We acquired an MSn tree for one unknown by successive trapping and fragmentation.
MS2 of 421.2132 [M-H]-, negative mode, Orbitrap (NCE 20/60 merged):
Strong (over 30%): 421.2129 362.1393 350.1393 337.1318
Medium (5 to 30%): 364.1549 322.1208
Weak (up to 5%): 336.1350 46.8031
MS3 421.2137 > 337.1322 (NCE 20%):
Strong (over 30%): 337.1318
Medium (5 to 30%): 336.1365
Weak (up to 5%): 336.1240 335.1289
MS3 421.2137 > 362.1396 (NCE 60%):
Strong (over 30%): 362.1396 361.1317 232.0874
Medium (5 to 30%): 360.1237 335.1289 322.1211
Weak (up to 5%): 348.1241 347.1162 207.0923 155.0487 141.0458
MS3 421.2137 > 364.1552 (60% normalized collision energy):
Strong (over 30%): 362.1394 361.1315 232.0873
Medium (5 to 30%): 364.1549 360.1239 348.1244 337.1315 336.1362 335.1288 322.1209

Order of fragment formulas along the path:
C26H25N6- -(C5H10N)-> C21H15N5-
C26H25N6- -(C3H9N)-> C23H16N5-
C26H25N6- -(C3H7N)-> C23H18N5-
Elemental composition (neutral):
C26H26N6
Tentative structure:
Cc1ccc(-c2nc3ccc(-c4nc5ccc(N6CCN(C)CC6)cc5[nH]4)cc3[nH]2)cc1
